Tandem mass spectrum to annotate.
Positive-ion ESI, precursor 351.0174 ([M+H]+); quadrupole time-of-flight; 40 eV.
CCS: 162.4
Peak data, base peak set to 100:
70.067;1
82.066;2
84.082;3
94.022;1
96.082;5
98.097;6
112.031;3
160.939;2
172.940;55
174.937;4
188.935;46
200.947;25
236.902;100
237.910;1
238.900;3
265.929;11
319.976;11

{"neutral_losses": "CH5N (methylamine) to 319.976", "formula": "C12H16BrFN2O2S", "rdbe": "5", "smiles": "CNCC1CCCN1S(=O)(=O)c1ccc(F)cc1Br"}
